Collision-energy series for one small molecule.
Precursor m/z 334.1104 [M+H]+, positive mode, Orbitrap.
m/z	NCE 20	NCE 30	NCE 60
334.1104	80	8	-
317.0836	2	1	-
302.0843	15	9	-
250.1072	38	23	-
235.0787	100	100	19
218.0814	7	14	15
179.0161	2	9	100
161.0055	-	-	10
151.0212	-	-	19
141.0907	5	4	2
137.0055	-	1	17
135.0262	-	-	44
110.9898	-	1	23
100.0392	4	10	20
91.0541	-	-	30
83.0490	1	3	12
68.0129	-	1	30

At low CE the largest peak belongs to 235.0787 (C13H15O2S+); by high CE, 179.0161 (C9H7O2S+) is largest.
Which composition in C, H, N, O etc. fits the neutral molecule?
C17H19NO4S
2D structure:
C1(C)(C)CC(=O)C2=C(C1)OC(N)=C(C(=O)OC)C2c1cccs1
